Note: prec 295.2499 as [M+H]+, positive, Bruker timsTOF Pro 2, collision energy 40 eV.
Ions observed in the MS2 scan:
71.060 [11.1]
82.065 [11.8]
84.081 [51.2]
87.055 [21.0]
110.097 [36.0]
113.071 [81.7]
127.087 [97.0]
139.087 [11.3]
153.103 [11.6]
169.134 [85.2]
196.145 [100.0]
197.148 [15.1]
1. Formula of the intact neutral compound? C16H30N4O
2. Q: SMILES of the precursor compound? CC(C)N(CCNC(=O)N1CCN(C2CC2)CC1)C1CC1
3. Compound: 4-cyclopropyl-N-{2-[cyclopropyl(propan-2-yl)amino]ethyl}piperazine-1-carboxamide
